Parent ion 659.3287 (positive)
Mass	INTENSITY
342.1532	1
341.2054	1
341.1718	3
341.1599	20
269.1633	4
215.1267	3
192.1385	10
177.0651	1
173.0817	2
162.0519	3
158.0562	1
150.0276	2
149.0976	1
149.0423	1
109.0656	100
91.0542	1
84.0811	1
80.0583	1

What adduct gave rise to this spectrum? [2M+Na]+. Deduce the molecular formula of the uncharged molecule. C16H22N4O3. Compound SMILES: CCc1ccc(CN2CCC(n3cc(C(=O)OC)nn3)CC2)o1. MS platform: Bruker timsTOF Pro 2. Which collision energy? 60 eV. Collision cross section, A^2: 280.7.
